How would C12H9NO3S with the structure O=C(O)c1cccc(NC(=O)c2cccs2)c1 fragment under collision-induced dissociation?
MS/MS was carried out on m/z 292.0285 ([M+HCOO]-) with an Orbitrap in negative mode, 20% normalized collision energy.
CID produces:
162.019   5 C8H4NO3-
202.033   19 C11H8NOS-
246.022   100 C12H8NO3S-
